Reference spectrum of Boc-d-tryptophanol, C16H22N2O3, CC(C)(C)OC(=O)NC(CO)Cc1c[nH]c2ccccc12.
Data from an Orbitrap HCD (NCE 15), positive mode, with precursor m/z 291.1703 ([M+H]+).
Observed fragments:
strong (>30%): 130.0647 174.0909 191.1175
medium (5-30%): 132.0803 235.1074
weak (<5%): 60.0440
